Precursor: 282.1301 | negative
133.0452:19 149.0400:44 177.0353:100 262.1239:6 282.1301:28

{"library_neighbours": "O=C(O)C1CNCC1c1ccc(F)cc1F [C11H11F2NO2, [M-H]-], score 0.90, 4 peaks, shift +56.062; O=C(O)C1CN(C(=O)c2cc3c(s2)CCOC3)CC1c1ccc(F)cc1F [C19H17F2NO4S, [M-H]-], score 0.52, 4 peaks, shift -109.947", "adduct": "[M-H]-", "neutral_mass": "283.1384", "candidate_formulas": "C18H18FNO (+0.5 ppm), C10H20ClF2N5 (-0.5 ppm), C11H26NO3PS (+1.0 ppm), C10H22FN3O3S (+2.8 ppm), C15H19F2NO2 (-3.6 ppm); 9 CHNOPSFCl formulas within 5 ppm", "formula": "C15H19F2NO2", "precursor_ion": "C15H18F2NO2-", "fragments": "262.1239 C15H17FNO2-, 177.0353 C10H6FO2-, 133.0452 C9H6F-", "groups": "carboxylic acid; tertiary amine; benzene ring; pyrrolidine; aryl fluoride", "smiles": "CC(C)(C)N1CC(C(=O)O)C(c2ccc(F)cc2F)C1", "instrument": "Orbitrap ID-X", "collision_energy": "stepped or merged NCE 20/30/60"}
